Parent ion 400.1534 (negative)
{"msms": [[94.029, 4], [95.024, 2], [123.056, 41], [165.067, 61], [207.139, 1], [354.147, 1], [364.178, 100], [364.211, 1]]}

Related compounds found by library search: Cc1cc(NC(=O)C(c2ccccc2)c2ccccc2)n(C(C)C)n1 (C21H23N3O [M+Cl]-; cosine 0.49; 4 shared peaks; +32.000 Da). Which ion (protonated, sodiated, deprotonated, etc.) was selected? [M+Cl]-. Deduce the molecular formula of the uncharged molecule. C20H23N5O2. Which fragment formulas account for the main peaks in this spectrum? 364.178 C20H22N5O2-, 165.067 C8H9N2O2-, 123.056 C6H7N2O-, 94.029 C5H4NO-. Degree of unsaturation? 12. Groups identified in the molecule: amide, tertiary amine, benzene ring, pyridine, pyrrolidine, pyrazole. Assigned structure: CC(=O)NCc1cc(OC2CCN(Cc3cccc4cn[nH]c34)C2)ccn1. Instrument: Bruker timsTOF Pro 2. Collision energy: stepped 20/40/60 eV. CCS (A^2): 196.3.
